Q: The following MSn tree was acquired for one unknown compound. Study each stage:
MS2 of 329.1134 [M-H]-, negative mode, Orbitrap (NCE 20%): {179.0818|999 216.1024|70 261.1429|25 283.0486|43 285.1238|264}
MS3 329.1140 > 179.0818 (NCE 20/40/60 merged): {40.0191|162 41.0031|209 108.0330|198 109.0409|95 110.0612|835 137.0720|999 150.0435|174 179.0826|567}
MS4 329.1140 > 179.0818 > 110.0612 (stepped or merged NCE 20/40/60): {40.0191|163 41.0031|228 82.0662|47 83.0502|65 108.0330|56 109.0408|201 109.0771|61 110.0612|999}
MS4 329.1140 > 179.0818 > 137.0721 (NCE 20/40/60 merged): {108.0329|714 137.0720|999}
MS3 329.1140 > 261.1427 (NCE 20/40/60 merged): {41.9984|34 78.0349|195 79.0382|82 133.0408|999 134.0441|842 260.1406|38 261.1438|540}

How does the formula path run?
C17H17N2O5- -(C8H6O3)-> C9H11N2O2- -(C3H3NO)-> C6H8NO-
C17H17N2O5- -(C8H6O3)-> C9H11N2O2- -(C2H2O)-> C7H9N2O-
formula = C17H18N2O5
smiles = O1CCN(C(=O)c2coc(CCC)n2)C(C(=O)O)c2ccccc21
